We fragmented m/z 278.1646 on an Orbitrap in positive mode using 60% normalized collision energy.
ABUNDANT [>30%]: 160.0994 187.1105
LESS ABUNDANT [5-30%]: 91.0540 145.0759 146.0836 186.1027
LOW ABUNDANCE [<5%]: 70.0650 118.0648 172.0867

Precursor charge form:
[M+H]+
Chemical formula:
C18H19N3
Putative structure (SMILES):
c1ccc(CNc2cccc(-c3nc(C)c(C)[nH]3)c2)cc1
